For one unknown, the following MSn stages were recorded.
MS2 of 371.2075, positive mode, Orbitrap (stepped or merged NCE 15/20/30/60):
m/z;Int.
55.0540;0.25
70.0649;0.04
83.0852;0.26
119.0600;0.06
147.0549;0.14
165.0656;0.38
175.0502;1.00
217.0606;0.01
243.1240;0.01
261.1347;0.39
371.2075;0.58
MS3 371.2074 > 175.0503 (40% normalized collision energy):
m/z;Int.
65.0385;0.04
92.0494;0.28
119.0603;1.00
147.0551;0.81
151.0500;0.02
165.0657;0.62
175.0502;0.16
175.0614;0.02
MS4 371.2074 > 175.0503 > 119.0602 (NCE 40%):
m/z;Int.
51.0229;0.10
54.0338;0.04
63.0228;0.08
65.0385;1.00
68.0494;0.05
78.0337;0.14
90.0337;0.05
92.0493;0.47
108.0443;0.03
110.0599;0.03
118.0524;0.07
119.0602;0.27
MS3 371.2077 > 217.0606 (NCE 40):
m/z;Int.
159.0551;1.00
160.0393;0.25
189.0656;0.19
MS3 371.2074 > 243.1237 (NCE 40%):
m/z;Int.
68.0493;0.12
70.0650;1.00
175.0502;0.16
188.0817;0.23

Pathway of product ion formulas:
C20H27N4O3+ -(C11H20N2O)-> C9H7N2O2+ -(C2O2)-> C7H7N2+
C20H27N4O3+ -(C7H12O2)-> C13H15N4O+
{"adduct": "[M+H]+", "formula": "C20H26N4O3", "smiles": "Cn1c(=O)[nH]c2ccc(C(=O)NC3CCN(C(=O)C4CCCCC4)C3)cc21"}
